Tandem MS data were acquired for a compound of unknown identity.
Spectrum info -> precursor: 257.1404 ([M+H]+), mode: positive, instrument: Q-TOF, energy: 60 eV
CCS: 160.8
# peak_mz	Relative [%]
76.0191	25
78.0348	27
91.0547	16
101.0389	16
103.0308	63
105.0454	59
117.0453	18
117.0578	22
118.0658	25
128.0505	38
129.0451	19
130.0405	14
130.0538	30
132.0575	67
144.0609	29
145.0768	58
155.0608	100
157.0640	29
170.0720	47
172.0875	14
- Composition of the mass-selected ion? C14H17N4O+
- What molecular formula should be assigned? C14H16N4O
- Output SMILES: N#Cc1ccncc1N1CCC(N2CCCC2=O)C1
